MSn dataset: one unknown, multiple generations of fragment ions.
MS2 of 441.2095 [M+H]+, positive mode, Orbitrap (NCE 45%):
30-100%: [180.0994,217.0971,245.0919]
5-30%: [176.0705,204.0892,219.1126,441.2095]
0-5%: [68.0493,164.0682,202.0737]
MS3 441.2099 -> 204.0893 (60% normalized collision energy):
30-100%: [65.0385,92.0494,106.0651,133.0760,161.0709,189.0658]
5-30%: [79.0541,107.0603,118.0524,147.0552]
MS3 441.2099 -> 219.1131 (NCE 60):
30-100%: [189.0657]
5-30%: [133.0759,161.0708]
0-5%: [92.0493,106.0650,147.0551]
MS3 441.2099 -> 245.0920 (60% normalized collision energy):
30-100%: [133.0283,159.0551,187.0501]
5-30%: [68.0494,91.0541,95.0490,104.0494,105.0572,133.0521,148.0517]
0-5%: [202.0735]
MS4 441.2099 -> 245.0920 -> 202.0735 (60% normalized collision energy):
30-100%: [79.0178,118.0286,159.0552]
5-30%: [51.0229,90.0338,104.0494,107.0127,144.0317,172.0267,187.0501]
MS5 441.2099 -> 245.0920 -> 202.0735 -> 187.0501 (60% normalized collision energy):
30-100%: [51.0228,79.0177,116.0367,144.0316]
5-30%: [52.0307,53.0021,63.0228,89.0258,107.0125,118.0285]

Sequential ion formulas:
C21H28F3N4O3+ -(C10H16F3N2O)-> C11H12N2O2+
C21H28F3N4O3+ -(C9H13F3N2O)-> C12H15N2O2+
C21H28F3N4O3+ -(C8H15F3N2)-> C13H13N2O3+ -(C2H3O)-> C11H10N2O2+ -(CH3)-> C10H7N2O2+
Elemental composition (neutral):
C21H27F3N4O3
Assigned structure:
COc1ccc(OC)c(-c2cc(C(=O)NCC3CCN(CC(F)(F)F)CC3)n(C)n2)c1
